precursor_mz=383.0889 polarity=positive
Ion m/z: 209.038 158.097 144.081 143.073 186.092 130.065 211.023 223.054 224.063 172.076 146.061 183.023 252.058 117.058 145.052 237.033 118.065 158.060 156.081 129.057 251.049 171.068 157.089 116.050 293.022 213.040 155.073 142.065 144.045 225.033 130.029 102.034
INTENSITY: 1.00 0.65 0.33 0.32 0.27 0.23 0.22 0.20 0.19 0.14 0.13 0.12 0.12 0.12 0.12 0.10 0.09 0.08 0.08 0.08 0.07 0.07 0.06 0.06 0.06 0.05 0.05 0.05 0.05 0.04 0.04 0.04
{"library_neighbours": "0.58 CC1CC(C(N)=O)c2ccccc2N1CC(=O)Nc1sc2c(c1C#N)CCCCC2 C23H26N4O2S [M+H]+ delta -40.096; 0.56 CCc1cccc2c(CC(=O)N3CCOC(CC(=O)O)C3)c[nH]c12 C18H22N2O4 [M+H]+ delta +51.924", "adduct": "[M+H]+", "formula": "C14H17F3N2O5S", "fragments": "186.092 C12H12NO+, 183.023 C7H7N2O2S+, 172.076 C11H10NO+, 158.097 C11H12N+, 145.052 C9H7NO+, 144.081 C10H10N+, 143.073 C10H9N+, 117.058 C8H7N+", "smiles": "CC1(C)CN(c2ccc(S(N)(=O)=O)cc2C(=O)O)CC(C(F)(F)F)O1", "instrument": "Bruker timsTOF Pro 2", "collision_energy": "60 eV", "ccs": "185.5"}
